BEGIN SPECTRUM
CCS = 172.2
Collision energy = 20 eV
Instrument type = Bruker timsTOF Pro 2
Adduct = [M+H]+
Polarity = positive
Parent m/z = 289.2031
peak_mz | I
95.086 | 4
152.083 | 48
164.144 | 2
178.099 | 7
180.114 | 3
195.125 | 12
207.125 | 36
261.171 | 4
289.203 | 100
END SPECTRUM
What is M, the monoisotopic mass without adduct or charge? 288.1950. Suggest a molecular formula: C16H24N4O. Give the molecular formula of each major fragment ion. 207.125 C10H15N4O+; 195.125 C9H15N4O+; 178.099 C9H12N3O+; 152.083 C7H10N3O+; 95.086 C7H11+. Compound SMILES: C=CC1(CN2CCN(c3nccc(OC)n3)CC2)CCC1.
